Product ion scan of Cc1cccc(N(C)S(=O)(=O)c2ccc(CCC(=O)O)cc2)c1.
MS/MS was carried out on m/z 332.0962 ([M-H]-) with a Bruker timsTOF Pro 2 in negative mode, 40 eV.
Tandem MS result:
167.0171 = 100; 120.0824 = 39; 139.9943 = 29; 168.0244 = 28; 103.0557 = 13; 119.0506 = 8; 148.0525 = 8; 104.0628 = 8
Collision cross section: 173.0
